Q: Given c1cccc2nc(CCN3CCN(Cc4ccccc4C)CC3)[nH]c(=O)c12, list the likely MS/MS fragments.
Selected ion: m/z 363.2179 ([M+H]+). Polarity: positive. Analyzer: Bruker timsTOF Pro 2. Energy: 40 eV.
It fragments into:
peakList = {
    97.077: (3, "C5H9N2+"),
    98.085: (3, "C5H10N2+"),
    105.071: (84, "C8H9+"),
    160.113: (5, "C11H14N+"),
    173.072: (3, "C10H9N2O+"),
    203.155: (100, "C13H19N2+")
}
